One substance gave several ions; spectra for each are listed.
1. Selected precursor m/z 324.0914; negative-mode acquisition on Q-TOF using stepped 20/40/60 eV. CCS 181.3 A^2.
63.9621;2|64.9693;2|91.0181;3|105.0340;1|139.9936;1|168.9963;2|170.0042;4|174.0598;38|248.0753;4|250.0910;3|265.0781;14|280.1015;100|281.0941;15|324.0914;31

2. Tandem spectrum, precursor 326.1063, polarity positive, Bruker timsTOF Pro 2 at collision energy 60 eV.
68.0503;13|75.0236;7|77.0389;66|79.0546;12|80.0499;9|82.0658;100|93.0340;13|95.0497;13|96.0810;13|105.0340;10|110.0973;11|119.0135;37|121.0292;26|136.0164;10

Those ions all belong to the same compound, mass 325.0987 from 324.0914 as [M-H]-; 325.0990 from 326.1063 as [M+H]+.
{"formula": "C15H19NO5S", "fragments": "from the [M-H]- precursor, 280.1015 C14H18NO3S-, 265.0781 C13H15NO3S-, 248.0753 C13H14NO2S-, 174.0598 C7H12NO2S-, 170.0042 C7H6O3S-", "smiles": "S(=O)(=O)(c1ccc(C(=O)O)cc1OC)N1CCC(C=C)CC1"}
